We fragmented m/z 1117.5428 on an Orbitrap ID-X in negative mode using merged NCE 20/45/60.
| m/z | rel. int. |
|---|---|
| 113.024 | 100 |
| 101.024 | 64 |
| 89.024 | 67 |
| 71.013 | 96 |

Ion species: [M-H]-
Exact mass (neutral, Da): 1118.5509
Which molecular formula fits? C54H86O24
Assigned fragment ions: 113.024 C5H5O3-; 89.024 C3H5O3-; 71.013 C3H3O2-
Identify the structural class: Lipids and lipid-like molecules > Prenol lipids > Terpene glycosides
Structure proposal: C1(O)C(OC2C(O)C(OC3CCC4(C)C(CCC5(C)C4CC=C4C6CC(C)(C)CCC6(C(=O)OC6OC(CO)C(O)C(O)C6O)CCC45C)C3(C)C)OC(C(=O)O)C2OC2OC(CO)C(O)C(O)C2O)OC(CO)C(O)C1O
